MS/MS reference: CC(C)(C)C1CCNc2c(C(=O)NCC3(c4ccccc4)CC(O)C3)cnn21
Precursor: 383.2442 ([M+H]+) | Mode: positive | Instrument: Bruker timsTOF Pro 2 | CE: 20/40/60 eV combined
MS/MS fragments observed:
30-100%	122.035 383.246
5-30%	91.055 95.024 110.035 128.062 143.086 160.113 172.112 190.123 206.129 299.151
0-5%	95.086 124.051 130.066 161.104 178.125
CCS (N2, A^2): 202.1
